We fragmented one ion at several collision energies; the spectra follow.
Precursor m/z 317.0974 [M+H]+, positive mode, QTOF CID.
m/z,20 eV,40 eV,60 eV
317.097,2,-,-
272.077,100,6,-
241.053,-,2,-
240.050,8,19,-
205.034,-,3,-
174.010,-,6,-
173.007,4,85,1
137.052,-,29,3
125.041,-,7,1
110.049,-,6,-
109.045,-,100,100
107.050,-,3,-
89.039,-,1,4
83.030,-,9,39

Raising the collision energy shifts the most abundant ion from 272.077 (C12H15FNO3S+) to 109.045 (C7H6F+).
Fragments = 272.077 C12H15FNO3S+, 240.050 C11H11FNO2S+, 173.007 C7H6FO2S+, 109.045 C7H6F+
Formula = C13H17FN2O4S
Smiles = COC1CC(C(N)=O)N(S(=O)(=O)c2cc(C)ccc2F)C1
Name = (2S,4S)-1-(2-fluoro-5-methylbenzenesulfonyl)-4-methoxypyrrolidine-2-carboxamide
